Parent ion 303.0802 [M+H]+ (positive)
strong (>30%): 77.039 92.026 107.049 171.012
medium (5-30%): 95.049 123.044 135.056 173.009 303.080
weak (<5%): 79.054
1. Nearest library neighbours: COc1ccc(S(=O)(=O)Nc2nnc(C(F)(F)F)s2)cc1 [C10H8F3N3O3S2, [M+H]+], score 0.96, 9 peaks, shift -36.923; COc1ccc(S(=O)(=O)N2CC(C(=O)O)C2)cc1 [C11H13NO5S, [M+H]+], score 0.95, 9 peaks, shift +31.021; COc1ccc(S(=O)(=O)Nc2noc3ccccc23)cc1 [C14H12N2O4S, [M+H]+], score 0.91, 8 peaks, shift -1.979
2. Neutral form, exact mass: 302.0725
3. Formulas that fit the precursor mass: C15H14N2O3S (+1.4 ppm), C9H17Cl2FN4O2 (+5.5 ppm), C10H14F4N2O2S (+5.7 ppm), C14H17Cl2FN2 (-7.8 ppm); 60 CHNOPSFCl formulas within 10 ppm
4. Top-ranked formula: C15H14N2O3S
5. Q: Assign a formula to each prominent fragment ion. 171.012 C7H7O3S+; 107.049 C7H7O+; 95.049 C6H7O+; 92.026 C6H4O+; 77.039 C6H5+
6. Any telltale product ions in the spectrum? 77.039 = phenyl
7. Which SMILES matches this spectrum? COc1ccc(S(=O)(=O)n2c(C)nc3ccccc32)cc1
8. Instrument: Bruker timsTOF Pro 2
9. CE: stepped 20/40/60 eV
10. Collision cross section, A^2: 162.6
